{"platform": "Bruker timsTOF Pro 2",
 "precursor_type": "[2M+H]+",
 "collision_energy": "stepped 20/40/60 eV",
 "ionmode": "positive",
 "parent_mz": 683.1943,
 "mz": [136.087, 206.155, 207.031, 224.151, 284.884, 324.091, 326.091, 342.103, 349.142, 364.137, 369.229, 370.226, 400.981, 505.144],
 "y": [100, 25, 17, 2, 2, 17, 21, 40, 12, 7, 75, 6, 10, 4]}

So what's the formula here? C15H19NO6S. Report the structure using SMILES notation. COc1cc(NC(=O)CS(=O)(=O)C2CCCC2)ccc1C(=O)O.
